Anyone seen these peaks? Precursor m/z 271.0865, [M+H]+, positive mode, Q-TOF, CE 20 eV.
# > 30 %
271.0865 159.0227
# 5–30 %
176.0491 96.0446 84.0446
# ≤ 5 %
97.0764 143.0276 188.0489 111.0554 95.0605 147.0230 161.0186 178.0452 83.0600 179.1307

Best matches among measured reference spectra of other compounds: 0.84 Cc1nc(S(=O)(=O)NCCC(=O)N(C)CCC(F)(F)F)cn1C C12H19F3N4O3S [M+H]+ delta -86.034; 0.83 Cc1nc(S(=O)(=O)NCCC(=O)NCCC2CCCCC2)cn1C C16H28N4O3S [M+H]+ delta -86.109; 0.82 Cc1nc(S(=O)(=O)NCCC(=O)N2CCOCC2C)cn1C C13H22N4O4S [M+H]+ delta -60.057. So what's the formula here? C10H14N4O3S. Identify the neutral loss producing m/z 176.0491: C5H5NO. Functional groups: sulfonamide; pyrazole. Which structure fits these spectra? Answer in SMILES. Cc1nn(C)cc1S(=O)(=O)NCc1ocnc1C. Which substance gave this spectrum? 1,3-dimethyl-N-[(4-methyl-1,3-oxazol-5-yl)methyl]-1H-pyrazole-4-sulfonamide.
